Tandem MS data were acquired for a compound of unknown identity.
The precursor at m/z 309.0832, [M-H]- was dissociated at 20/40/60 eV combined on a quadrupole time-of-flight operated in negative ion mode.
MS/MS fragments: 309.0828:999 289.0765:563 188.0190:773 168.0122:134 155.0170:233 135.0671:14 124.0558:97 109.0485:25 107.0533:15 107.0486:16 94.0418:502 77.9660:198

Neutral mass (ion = [M-H]-): 309.0832 + 1.0073 = 310.0905 Da.
Exam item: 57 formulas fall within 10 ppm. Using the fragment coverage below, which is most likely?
C13H15FN4O2S +1.6 ppm, 100%
C10H16F2N4O3S -2.1 ppm, 100%
C11H20FN2O3PS -3.7 ppm, 100%
C8H16ClFN8S +4.4 ppm, 100%
The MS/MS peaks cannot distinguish C13H15FN4O2S from C10H16F2N4O3S. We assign C13H15FN4O2S (+1.6 ppm error, RDBE 8).
Product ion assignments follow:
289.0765 C13H13N4O2S-, loss of hydrogen fluoride (FH)
188.0190 C7H7FNO2S-, loss of C6H7N3
168.0122 C7H6NO2S-, loss of C6H8FN3
155.0170 C7H7O2S-, loss of C6H7FN4
77.9660 NO2S-, loss of C13H14FN3
Substructure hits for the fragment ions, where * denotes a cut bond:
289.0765 *c1ccc(C)cc1S(=O)(=O)NCCNc1ncccn1
188.0190 *NS(=O)(=O)c1cc(C)ccc1F
168.0122 *NS(=O)(=O)c1cc(C)ccc1*
155.0170 *c1ccc(C)cc1S(*)(=O)=O
These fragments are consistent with 2-fluoro-5-methyl-N-{2-[(pyrimidin-2-yl)amino]ethyl}benzene-1-sulfonamide, C13H15FN4O2S (Cc1ccc(F)c(S(=O)(=O)NCCNc2ncccn2)c1).
